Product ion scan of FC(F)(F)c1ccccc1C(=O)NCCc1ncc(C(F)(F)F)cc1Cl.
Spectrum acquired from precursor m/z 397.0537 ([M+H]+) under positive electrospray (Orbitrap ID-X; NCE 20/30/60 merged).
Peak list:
strong (>30%): 145.0259 [C7H4F3+] 173.0209 [C8H4F3O+] 208.0136 [C8H6ClF3N+]
medium (5-30%): 130.0287 [C8H4NO+] 170.0412 [C8H6F2NO+] 190.0474 [C8H7F3NO+] 397.0532 [C16H12ClF6N2O+]
weak (<5%): 150.0350 [C8H5FNO+]
